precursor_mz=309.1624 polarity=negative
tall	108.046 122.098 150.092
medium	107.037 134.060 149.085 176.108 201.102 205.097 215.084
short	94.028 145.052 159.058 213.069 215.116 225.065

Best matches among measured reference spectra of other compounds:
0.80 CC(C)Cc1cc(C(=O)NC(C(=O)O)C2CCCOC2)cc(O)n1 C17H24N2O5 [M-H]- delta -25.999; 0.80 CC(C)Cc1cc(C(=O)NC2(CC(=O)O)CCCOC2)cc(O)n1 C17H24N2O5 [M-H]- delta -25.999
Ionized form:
[M-H]-
Assigned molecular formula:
C16H23FN2O3
The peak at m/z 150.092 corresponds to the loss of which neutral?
C7H10FNO2
Rings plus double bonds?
6
Moieties:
amide, alcohol, pyridine, piperidine
Suggested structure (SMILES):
CC(C)Cc1cc(C(=O)N2CCCC(F)(CO)C2)cc(O)n1
Instrument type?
Bruker timsTOF Pro 2
CE:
60 eV
Collision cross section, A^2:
179.7
